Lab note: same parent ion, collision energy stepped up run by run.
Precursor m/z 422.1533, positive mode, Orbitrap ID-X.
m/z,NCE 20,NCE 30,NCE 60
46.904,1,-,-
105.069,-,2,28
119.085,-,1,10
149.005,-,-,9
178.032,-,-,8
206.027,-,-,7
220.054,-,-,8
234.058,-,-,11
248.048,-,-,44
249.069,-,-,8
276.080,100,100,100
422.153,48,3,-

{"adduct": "[M+H]+", "formula": "C23H23N3O3S", "smiles": "CCN1C(=O)COc2ccc(-c3csc(NC(=O)CCc4ccc(C)cc4)n3)cc21"}
